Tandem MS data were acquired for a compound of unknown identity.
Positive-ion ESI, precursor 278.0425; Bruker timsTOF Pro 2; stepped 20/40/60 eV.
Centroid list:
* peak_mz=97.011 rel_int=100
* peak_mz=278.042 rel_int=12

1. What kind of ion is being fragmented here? [M+H]+
2. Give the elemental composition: C12H11N3OS2
3. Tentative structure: c1cc(CNc2nnc(Cc3ccsc3)o2)cs1
4. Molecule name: N,5-bis[(thiophen-3-yl)methyl]-1,3,4-oxadiazol-2-amine
